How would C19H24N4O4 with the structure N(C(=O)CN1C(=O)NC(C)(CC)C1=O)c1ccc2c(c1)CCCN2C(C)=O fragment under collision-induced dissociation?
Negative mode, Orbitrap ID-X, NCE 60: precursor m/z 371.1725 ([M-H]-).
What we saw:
[41.9981]=1.00 (CNO-)
[189.1035]=0.80 (C11H13N2O-)
[246.1253]=0.39 (C13H16N3O2-)
[141.0668]=0.38 (C6H9N2O2-)
[111.0198]=0.32 (C4H3N2O2-)
[155.0826]=0.12 (C7H11N2O2-)
[138.0560]=0.09 (C7H8NO2-)
[130.0662]=0.08 (C9H8N-)
